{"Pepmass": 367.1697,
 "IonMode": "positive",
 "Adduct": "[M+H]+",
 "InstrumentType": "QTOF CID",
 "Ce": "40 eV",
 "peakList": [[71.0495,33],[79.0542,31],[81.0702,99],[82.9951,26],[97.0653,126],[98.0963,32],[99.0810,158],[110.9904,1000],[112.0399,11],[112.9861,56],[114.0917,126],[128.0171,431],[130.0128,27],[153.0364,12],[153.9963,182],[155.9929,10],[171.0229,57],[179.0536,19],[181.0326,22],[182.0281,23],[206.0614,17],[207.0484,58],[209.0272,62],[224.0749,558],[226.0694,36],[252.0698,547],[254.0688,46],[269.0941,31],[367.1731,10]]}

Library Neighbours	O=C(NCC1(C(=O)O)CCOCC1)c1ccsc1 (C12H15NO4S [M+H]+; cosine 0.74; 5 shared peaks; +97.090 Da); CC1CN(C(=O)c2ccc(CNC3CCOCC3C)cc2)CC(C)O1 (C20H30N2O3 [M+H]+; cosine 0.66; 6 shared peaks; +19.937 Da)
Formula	C18H26N2O4S
Precursor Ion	C18H27N2O4S+
Fragments	252.0698 C12H14NO3S+; 224.0749 C11H14NO2S+; 153.9963 C6H4NO2S+; 128.0171 C5H6NOS+; 110.9904 C5H3OS+
Smiles	CC(NC(=O)c1ccc(C(=O)NC(C)C2CCCO2)s1)C1CCCO1
